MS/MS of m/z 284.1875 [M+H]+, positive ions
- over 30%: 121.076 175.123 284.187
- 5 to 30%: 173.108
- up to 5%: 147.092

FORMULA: C16H21N5
FRAGMENTS: 175.123 C11H15N2+; 173.108 C11H13N2+; 121.076 C7H9N2+
SMILES: Cc1cccc(N2CCC(N(C)c3cccnn3)CC2)n1
INSTRUMENT: Bruker timsTOF Pro 2
COLLISION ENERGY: 20 eV
CCS: 161.7
